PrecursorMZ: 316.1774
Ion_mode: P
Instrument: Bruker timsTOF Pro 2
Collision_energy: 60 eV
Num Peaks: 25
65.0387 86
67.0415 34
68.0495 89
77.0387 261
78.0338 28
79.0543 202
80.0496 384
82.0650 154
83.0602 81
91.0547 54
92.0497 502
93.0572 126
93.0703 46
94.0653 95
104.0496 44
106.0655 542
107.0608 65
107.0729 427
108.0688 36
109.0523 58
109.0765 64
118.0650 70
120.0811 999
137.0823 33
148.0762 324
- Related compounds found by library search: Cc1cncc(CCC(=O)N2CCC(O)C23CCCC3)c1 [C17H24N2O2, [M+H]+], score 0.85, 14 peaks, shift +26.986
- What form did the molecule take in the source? [M+H]+
- Theoretical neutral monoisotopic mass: 315.1695
- Possible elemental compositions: C16H21N5O2 (+1.9 ppm), C12H26FNO7 (+2.5 ppm), C16H29NOS2 (+3.4 ppm), C12H27ClFN3O3 (-7.5 ppm); 24 CHNOPSFCl formulas within 10 ppm
- From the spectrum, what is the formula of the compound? C16H21N5O2
- What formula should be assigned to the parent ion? C16H22N5O2+
- Which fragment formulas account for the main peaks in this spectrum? 120.0811 C8H10N+; 107.0729 C7H9N+; 106.0655 C7H8N+; 92.0497 C6H6N+; 80.0496 C5H6N+
- Rings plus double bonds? 9
- Structure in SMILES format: COC1CN(C(=O)CCc2cncc(C)c2)CC1c1c[nH]nn1
- Known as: 1-[(3S,4S)-3-methoxy-4-(1H-1,2,3-triazol-4-yl)pyrrolidin-1-yl]-3-(5-methylpyridin-3-yl)propan-1-one
